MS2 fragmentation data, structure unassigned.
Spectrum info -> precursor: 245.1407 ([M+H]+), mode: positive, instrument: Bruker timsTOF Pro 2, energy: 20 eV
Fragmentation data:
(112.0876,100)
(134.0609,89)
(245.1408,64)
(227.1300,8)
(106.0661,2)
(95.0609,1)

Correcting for [M+H]+, the parent compound comes out at 245.1407 - 1.0073 = 244.1334 Da.
Against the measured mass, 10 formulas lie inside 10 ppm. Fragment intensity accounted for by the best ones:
C10H17FN4O2 -0.5 ppm, 100%
C11H21N2O2P -2.6 ppm, 56%
C13H16N4O +4.1 ppm, 100%
C10H20N4OS -9.7 ppm, 56%
Tie-break: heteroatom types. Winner C13H16N4O (+4.1 ppm, RDBE 8); runner-up C10H17FN4O2 needs more element kinds.
Subformula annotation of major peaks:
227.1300 C13H15N4+, loss of water (H2O)
134.0609 C8H8NO+, loss of C5H9N3
112.0876 C5H10N3+, loss of C8H7NO
Output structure Cc1cncc(CC(=O)Nc2[nH]nc(C)c2C)c1, formula C13H16N4O.
